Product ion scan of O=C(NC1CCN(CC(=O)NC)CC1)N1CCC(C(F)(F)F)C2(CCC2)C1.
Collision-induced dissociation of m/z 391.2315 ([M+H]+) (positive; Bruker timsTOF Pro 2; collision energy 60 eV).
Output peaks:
strong (>30%): 139.087
medium (5-30%): 200.089 192.100 [C9H13F3N+] 96.082 [C6H10N+] 135.042 [C6H6F3+] 164.069 [C7H9F3N+] 115.036 220.095 [C10H13F3NO+]
CCS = 193.4
